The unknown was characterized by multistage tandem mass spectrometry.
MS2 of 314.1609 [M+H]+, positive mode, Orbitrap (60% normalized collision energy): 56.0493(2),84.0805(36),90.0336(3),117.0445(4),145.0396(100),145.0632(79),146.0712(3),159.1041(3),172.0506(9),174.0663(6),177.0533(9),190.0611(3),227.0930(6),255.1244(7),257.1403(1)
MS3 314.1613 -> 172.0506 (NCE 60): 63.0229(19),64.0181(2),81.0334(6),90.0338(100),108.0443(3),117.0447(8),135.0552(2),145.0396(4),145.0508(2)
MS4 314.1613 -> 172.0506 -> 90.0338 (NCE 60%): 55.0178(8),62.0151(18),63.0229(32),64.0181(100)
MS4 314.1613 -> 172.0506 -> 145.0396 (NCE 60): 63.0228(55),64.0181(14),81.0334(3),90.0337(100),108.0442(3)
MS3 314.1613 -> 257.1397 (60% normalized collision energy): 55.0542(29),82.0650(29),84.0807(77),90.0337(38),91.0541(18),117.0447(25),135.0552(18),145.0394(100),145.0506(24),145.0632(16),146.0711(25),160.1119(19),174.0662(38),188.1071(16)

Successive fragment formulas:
C16H20N5O2+ -(C7H14N2O)-> C9H6N3O+ -(C3H2N2O)-> C6H4N+
C16H20N5O2+ -(C7H14N2O)-> C9H6N3O+ -(CHN)-> C8H5N2O+
C16H20N5O2+ -(C2H3NO)-> C14H17N4O+
1. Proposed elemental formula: C16H19N5O2
2. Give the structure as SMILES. CNC(=O)C1CCCCN1C(=O)c1ccc(-n2cnnc2)cc1
